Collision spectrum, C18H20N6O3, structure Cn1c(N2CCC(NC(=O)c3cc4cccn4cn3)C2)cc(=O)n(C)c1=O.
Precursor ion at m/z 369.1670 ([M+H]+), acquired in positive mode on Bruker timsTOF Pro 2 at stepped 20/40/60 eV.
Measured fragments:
# MZ;norm. int.
369.1671;1.00
117.0450;0.80
145.0401;0.76
208.1086;0.74
151.0871;0.21
90.0340;0.11
144.0560;0.08
94.0654;0.07
231.1246;0.06
82.0285;0.05
168.0770;0.04
257.1030;0.03
69.0446;0.03
123.0920;0.03
162.0667;0.03
214.0972;0.02
CCS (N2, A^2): 187.8
